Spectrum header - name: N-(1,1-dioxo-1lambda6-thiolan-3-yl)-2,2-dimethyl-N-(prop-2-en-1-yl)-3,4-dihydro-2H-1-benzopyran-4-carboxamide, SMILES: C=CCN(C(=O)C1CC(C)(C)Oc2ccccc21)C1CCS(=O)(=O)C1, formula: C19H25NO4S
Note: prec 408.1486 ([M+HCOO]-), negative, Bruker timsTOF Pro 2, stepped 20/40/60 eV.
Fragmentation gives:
- intense (30-100%): 161.0968 [C11H13O-]; 244.1340 [C15H18NO2-]
- moderate (5-30%): 106.0419 [C7H6O-]; 362.1443 [C19H24NO4S-]
CCS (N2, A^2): 206.1
